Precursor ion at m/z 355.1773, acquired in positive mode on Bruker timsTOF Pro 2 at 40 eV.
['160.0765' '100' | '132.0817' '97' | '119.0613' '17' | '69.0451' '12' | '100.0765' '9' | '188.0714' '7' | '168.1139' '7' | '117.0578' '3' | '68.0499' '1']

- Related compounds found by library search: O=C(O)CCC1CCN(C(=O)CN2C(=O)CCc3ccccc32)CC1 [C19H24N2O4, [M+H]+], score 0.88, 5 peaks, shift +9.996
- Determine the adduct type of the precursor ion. [M+H]+
- What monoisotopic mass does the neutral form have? 354.1692
- Possible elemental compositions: C10H24FN8O3P (+2.0 ppm), C19H22N4O3 (+2.4 ppm), C19H30O2S2 (+3.7 ppm), C15H26F3N2O2P (+4.6 ppm), C15H28ClFN2O4 (-6.0 ppm); 52 CHNOPSFCl formulas within 10 ppm
- Candidate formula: C19H22N4O3
- Which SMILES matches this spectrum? COC1CC(c2ncc[nH]2)N(C(=O)CN2C(=O)CCc3ccccc32)C1
